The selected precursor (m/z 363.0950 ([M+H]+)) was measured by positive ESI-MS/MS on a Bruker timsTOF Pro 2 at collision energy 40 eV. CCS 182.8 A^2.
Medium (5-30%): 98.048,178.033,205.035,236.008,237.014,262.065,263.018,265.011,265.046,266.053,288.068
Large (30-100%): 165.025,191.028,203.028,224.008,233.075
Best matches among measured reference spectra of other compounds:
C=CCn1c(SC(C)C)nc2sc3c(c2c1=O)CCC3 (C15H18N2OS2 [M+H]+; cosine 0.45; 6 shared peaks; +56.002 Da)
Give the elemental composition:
C16H18N4O2S2
Label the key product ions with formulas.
224.008 C9H8N2OS2+, 203.028 C10H7N2OS+, 191.028 C9H7N2OS+
Assigned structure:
CCCn1c(SCc2nnc(C)o2)nc2sc3c(c2c1=O)CCC3
